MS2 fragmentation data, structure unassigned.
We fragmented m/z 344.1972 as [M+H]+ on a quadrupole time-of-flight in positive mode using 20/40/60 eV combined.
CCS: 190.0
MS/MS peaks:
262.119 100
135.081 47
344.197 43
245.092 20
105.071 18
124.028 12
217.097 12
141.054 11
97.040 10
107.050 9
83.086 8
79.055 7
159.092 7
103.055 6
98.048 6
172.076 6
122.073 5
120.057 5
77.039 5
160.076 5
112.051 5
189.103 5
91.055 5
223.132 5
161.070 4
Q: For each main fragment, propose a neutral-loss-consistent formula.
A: 262.119 C13H16N3O3+, 245.092 C13H13N2O3+, 217.097 C12H13N2O2+, 135.081 C9H11O+, 124.028 C5H4N2O2+, 107.050 C7H7O+, 105.071 C8H9+, 97.040 C4H5N2O+
Q: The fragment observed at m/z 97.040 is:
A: C4H5N2O+
Q: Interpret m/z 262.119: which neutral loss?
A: C6H10
Q: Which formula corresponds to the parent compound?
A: C19H25N3O3
Q: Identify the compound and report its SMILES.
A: CCc1ccccc1OCc1nc(CC(=O)NC2CCCCC2)no1
